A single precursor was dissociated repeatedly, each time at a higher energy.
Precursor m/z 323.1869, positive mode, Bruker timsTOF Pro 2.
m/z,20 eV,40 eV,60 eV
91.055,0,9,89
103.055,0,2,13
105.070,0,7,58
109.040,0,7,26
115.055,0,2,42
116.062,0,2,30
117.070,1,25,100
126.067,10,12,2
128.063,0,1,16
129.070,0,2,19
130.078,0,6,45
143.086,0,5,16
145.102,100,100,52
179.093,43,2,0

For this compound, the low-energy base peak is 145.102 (C11H13+) and the high-energy base peak is 117.070 (C9H9+).
1. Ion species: [M+H]+
2. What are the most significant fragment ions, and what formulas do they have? 179.093 C8H11N4O+, 145.102 C11H13+, 143.086 C11H11+, 130.078 C10H10+, 129.070 C10H9+, 128.063 C10H8+, 126.067 C5H8N3O+, 117.070 C9H9+
3. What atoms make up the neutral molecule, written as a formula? C19H22N4O
4. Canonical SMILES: Cc1c(C(=O)NC2c3ccccc3CCC2C)cnn1CCC#N
